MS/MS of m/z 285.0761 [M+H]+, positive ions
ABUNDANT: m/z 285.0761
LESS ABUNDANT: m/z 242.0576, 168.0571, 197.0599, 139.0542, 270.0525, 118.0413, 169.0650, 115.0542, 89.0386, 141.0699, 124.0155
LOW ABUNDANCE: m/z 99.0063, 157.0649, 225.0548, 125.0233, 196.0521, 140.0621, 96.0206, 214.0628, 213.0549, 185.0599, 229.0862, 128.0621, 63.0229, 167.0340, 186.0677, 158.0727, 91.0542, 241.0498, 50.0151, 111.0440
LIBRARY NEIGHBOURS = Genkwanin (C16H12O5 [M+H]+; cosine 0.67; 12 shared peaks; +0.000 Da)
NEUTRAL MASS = 284.0685
FORMULA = C16H12O5
FRAGMENTS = 270.0525 C15H10O5+, 242.0576 C14H10O4+, 225.0548 C14H9O3+, 118.0413 C8H6O+
CLASS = Isoflav-2-enes
NP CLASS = Shikimates and Phenylpropanoids / Isoflavonoids
SMILES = COc1cc2c(=O)c(-c3ccc(O)cc3)coc2cc1O
NAME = Glycitein
MAIN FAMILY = Fabaceae
INSTRUMENT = Orbitrap ID-X, MSn scans merged into one pseudo-MS2
COLLISION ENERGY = stepped or merged NCE 20/40/60
